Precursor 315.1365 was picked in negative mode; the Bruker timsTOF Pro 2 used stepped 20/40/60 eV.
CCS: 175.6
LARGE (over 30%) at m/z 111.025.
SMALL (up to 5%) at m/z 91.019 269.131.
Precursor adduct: [M+HCOO]-. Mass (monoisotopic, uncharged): 270.1380. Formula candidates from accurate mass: C13H19FN2O3 (+1.2 ppm), C9H18N8S (+2.9 ppm), C8H20ClFN6O (+4.4 ppm), C13H22ClF3 (+7.7 ppm), C11H16F2N6 (-8.0 ppm); 20 CHNOPSFCl formulas within 10 ppm. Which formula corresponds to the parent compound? C13H19FN2O3. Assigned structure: CC(O)CNC(=O)NC(C)COc1ccc(F)cc1.
